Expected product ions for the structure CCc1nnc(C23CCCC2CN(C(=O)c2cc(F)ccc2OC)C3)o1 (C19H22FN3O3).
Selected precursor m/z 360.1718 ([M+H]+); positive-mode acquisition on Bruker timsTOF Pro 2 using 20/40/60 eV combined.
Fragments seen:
- intense (above 30% of base peak): 153.0352 [C8H6FO2+] / 360.1723 [C19H23FN3O3+]
- moderate (5-30%): 95.0298 [C6H4F+] / 110.0168
- faint (below 5%): 97.0452 [C6H6F+] / 138.0117
